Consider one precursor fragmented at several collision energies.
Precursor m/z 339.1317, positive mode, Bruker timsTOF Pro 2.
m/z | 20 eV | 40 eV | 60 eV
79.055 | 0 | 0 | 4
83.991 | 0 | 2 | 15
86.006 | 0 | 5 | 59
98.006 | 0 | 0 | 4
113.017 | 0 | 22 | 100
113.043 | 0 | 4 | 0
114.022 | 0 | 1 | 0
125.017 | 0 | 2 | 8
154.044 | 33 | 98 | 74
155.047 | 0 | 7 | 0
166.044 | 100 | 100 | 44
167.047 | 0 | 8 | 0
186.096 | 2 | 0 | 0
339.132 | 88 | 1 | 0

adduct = [M+H]+
formula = C15H22N4OS2
smiles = Cc1nn2c(CNC3CCOC4(CCSC4)C3)c(C)nc2s1
